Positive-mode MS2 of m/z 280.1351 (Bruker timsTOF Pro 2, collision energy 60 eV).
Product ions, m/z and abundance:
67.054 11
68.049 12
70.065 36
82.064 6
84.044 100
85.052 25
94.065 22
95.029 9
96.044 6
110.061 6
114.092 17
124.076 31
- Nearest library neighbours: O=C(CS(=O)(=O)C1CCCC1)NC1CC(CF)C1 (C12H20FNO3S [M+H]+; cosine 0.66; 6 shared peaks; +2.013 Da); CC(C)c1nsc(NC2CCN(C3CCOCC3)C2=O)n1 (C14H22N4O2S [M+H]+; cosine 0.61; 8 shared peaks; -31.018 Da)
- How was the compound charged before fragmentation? [M+H]+
- Identify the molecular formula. C15H18FNO3
- Elemental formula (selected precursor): C15H19FNO3+
- Fragment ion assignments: 124.076 C7H10NO+; 84.044 C4H6NO+; 70.065 C4H8N+
- Proposed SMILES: O=C1C(Oc2ccc(F)cc2)CCN1C1CCOCC1
- Name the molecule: 3-(4-fluorophenoxy)-1-(oxan-4-yl)pyrrolidin-2-one
